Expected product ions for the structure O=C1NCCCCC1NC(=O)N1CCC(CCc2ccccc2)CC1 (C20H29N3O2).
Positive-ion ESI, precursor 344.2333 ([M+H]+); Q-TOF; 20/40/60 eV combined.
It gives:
344.2337:15[C20H30N3O2+] 216.1388:8[C14H18NO+] 190.1597:100[C13H20N+] 155.0820:38[C7H11N2O2+] 145.1019:2[C11H13+] 131.0861:6[C10H11+] 127.0872:3[C6H11N2O+] 117.0705:10[C9H9+] 111.0926:3[C6H11N2+] 91.0548:19[C7H7+] 84.0813:4[C5H10N+]
